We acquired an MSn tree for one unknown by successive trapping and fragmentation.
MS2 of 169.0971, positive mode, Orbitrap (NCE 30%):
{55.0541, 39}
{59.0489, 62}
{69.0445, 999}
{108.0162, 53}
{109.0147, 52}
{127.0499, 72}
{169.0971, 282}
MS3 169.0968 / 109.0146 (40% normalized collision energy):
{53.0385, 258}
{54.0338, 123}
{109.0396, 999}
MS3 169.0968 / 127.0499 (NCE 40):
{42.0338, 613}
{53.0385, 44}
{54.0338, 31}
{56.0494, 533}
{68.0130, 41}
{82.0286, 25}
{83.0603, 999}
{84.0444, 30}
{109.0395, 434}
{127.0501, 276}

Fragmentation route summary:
C8H13N2O2+, minus C3H6 gives C5H7N2O2+
adduct: [M+H]+
formula: C8H12N2O2
smiles: CC(C)C(C(=O)O)n1ccnc1
